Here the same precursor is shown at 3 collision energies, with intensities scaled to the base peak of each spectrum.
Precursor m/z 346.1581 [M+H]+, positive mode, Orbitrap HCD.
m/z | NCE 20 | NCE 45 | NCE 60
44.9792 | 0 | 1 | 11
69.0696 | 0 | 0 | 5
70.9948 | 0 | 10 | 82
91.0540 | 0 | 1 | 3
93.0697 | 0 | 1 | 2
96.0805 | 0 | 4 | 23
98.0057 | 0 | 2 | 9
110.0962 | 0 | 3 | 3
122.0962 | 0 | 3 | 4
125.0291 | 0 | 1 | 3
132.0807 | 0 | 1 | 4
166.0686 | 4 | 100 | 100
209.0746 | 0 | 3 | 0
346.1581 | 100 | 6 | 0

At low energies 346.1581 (C18H24N3O2S+) dominates the spectrum; 166.0686 (C9H12NS+) does so at high energies.
Fragments: 166.0686 C9H12NS+; 96.0805 C6H10N+
Formula: C18H23N3O2S
Smiles: O=C1NC(C2CC2)(C2CC2)C(=O)N1Cc1csc(C2CCCC2)n1
